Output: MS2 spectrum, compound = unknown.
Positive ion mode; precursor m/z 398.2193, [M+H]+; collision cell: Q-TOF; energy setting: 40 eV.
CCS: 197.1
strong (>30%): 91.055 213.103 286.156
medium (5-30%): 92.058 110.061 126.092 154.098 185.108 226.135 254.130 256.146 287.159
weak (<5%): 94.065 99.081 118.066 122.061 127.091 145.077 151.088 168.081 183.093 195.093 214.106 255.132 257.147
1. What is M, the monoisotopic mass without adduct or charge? 397.2114
2. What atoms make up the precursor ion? C21H28N5O3+
3. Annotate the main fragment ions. 286.156 C16H20N3O2+, 213.103 C13H13N2O+, 91.055 C7H7+
4. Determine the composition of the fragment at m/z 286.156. C16H20N3O2+
5. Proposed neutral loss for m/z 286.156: C5H8N2O
6. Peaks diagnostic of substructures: 91.055 = benzyl/tropylium
7. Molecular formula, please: C21H27N5O3
8. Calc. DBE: 11
9. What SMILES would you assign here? CCCc1nc(CN2CCC(OC)(c3nc(Cc4ccccc4)no3)CC2)no1
10. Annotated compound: 4-(3-benzyl-1,2,4-oxadiazol-5-yl)-4-methoxy-1-[(5-propyl-1,2,4-oxadiazol-3-yl)methyl]piperidine
